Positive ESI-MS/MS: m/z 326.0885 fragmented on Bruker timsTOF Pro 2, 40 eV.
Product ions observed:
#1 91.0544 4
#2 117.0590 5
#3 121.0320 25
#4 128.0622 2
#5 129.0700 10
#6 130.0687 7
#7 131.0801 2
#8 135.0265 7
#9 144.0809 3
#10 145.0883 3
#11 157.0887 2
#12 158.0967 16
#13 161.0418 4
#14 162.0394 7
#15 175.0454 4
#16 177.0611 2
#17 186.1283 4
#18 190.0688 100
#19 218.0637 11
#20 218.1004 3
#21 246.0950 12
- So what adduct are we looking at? [M+H]+
- Formula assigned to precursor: C15H20NO3S2+
- Fragment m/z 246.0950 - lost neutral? CH4O2S
- Elemental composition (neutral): C15H19NO3S2
- Annotation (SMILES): CCc1sc(=O)n(CCCS(C)(=O)=O)c1-c1ccccc1
